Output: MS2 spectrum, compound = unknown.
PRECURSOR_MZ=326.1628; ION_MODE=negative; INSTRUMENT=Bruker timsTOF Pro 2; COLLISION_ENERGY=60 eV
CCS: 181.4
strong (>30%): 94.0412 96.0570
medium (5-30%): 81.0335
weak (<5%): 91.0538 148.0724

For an [M-H]- ion, the uncharged species has mass 326.1628 + 1.0073 = 327.1701 Da.
Candidates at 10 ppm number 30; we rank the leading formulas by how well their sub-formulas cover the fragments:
C12H24F3N5S -1.1 ppm, 100%
C14H22FN5O3 -1.8 ppm, 100%
C16H25NO6 +5.8 ppm, 100%
C17H21N5O2 +1.7 ppm, 98%
C16H25NO6 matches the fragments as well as C17H21N5O2; still, the formula is C17H21N5O2 (+1.7 ppm, RDBE 10).
What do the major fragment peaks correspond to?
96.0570 C4H6N3-, loss of C13H14N2O2
94.0412 C4H4N3-, loss of C13H16N2O2
81.0335 C5H5O-, loss of C12H15N5O
Bond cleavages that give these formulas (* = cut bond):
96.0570 *Cc1cnnn1C
94.0412 *Cc1cnnn1C
In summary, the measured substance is Cc1ccc(CN2CCC(NC(=O)Cc3cnnn3C)C2=O)cc1, of composition C17H21N5O2.
